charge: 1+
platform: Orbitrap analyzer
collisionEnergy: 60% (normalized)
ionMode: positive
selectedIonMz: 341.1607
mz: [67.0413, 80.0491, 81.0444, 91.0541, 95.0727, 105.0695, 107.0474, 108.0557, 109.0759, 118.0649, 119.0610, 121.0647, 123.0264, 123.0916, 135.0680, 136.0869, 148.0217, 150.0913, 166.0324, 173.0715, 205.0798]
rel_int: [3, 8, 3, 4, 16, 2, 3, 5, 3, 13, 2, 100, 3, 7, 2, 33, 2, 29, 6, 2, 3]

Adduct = [M+H]+
Neutral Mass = 340.1535
Formula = C18H20N4O3
Smiles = CCn1cccc1-c1noc(CNC(=O)Cc2ccc(OC)cc2)n1
